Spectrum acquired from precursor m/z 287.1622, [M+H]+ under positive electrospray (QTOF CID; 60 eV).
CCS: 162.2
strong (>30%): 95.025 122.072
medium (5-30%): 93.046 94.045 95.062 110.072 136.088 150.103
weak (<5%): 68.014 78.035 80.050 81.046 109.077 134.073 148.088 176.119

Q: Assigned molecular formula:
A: C14H18N6O
Q: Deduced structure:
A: Cc1ccc(N2CCCN(C(=O)c3cnc[nH]3)CC2)nn1
